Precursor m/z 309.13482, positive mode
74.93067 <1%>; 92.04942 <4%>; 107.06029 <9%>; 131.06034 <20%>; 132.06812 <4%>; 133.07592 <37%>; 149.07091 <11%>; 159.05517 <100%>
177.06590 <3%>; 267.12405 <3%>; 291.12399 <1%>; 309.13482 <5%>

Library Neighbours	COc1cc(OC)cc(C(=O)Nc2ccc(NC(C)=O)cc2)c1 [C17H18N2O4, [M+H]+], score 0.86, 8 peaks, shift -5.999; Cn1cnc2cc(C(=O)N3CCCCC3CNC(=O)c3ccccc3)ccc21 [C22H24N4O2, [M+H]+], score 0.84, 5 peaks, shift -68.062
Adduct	[M+H]+
Neutral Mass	308.1273
Formula	C17H16N4O2
Smiles	c1cc(NC(C)=O)ccc1NC(=O)c1cccc2ncn(C)c12
Instrument	Orbitrap ID-X
Collision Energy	NCE 45
